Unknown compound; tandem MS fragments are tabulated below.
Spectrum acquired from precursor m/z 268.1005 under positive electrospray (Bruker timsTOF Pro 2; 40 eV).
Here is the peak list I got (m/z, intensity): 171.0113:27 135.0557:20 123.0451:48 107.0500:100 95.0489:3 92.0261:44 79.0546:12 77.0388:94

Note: [M+H]+ assumed; M = 268.1005 - 1.0073 = 267.0932 Da.
Q: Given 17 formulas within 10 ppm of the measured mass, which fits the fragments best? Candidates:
C11H11F2N5O +0.2 ppm, 86%
C13H17NO3S +1.2 ppm, 94%
C7H18N5O2PS +5.0 ppm, 94%
Tied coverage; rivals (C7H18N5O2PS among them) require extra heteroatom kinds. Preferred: C13H17NO3S, +1.2 ppm, RDBE 6.
Consistent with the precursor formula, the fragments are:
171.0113 C7H7O3S+, loss of C6H11N
107.0500 C7H7O+, loss of C6H11NO2S
92.0261 C6H4O+, loss of C7H14NO2S
79.0546 C6H7+, loss of C7H11NO3S
77.0388 C6H5+, loss of C7H13NO3S; phenyl
Identified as 1-(4-methoxybenzenesulfonyl)-4-methyl-1,2,3,6-tetrahydropyridine (C13H17NO3S); SMILES: COc1ccc(S(=O)(=O)N2CC=C(C)CC2)cc1
